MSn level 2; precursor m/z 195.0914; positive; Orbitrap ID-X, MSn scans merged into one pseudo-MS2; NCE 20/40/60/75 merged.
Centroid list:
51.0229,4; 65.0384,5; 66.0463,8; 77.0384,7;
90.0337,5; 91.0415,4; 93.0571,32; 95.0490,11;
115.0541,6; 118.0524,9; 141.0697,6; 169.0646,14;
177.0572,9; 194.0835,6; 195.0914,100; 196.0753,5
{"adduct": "[M+H]+", "candidate_formulas": "C13H10N2 (-1.4 ppm), C5H14N4O2S (+1.9 ppm)", "formula": "C13H10N2", "fragments": "194.0835 C13H10N2+; 177.0572 C13H7N+; 77.0384 C6H5+", "diagnostic_ions": "77.0384 = phenyl", "name": "aminacrine", "smiles": "c1(N)c2ccccc2nc2ccccc12"}
